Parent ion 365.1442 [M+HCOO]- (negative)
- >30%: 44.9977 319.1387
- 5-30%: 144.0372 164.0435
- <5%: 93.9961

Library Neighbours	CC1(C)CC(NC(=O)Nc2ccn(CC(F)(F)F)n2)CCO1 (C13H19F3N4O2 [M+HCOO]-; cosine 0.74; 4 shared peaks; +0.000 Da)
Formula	C13H19F3N4O2
Fragments	319.1387 C13H18F3N4O2-, 164.0435 C5H5F3N3-, 144.0372 C5H4F2N3-
Smiles	CC1(C)CC(NC(=O)Nc2cnn(CC(F)(F)F)c2)CCO1
Instrument	Orbitrap ID-X
Collision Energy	20% (normalized)
